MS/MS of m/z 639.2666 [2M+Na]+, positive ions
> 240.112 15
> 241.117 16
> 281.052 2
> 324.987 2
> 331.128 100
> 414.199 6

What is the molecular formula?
C16H16N6O
functional_groups:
amide, pyridine, pyrrolidine
Predicted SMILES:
O=C(c1ccnc2ccncc12)N1CCCC1Cn1ccnn1
Instrument:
Bruker timsTOF Pro 2
Collision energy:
60 eV
Collision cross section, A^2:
236.6
